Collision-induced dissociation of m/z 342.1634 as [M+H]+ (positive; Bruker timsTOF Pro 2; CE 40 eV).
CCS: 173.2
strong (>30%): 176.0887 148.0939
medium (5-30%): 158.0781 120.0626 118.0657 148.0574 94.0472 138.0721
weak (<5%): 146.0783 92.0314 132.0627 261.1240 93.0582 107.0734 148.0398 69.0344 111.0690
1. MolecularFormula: C16H21F2N3O3
2. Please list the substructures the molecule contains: amide; tertiary amine; benzene ring; piperidine
3. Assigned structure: C(Oc1cccc(NC(=O)C2CCN(CC(F)F)CC2)c1)C(N)=O
